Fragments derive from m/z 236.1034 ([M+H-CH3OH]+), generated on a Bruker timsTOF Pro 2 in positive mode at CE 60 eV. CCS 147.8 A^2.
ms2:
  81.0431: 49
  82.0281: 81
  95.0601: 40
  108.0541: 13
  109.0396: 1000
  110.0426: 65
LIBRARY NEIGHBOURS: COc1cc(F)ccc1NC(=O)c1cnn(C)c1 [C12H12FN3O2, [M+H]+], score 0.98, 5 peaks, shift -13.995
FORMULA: C12H17N3O4
PRECURSOR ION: C11H14N3O3+
GROUPS: carboxylic acid; amide; methoxy; pyrrolidine; pyrazole
SMILES: COCC1(C(=O)O)CCCN1C(=O)c1cnn(C)c1
